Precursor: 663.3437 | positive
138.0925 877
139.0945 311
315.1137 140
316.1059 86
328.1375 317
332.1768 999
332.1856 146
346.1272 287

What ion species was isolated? [2M+H]+. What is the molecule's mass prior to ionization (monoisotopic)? 331.1696. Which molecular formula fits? C18H22FN3O2. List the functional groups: urea; benzene ring; aryl fluoride. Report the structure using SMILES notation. CCC(NC(=O)NC1CC1c1cccc(F)c1)c1c(C)noc1C. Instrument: Bruker timsTOF Pro 2. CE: 40 eV. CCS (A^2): 243.3.
